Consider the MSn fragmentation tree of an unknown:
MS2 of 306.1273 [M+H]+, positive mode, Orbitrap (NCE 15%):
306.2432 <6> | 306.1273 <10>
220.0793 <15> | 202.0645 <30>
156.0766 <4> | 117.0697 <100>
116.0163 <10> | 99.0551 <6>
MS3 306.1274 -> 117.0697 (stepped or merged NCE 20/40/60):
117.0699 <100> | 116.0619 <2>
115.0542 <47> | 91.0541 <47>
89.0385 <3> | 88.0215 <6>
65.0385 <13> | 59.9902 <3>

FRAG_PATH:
C15H20N3O2S+ -(C6H11N3O2S)-> C9H9+
{"formula": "C15H19N3O2S", "smiles": "O=C1NCCN1C(=O)N1CCSC(c2ccccc2)CC1", "name": "1-(7-phenyl-1,4-thiazepane-4-carbonyl)imidazolidin-2-one"}
